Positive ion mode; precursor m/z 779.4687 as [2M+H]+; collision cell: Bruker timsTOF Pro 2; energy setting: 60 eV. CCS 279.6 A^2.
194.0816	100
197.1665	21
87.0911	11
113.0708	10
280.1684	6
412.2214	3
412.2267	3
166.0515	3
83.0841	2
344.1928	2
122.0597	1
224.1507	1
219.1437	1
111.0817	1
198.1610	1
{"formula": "C21H31N3O4", "fragments": "197.1665 C11H21N2O+, 194.0816 C10H12NO3+, 87.0911 C4H11N2+", "smiles": "CCOC(=O)c1c(C)[nH]c(C(=O)N2CCN(C(=O)CC3CCCC3)CC2)c1C", "name": "ethyl 5-[4-(2-cyclopentylacetyl)piperazine-1-carbonyl]-2,4-dimethyl-1H-pyrrole-3-carboxylate"}
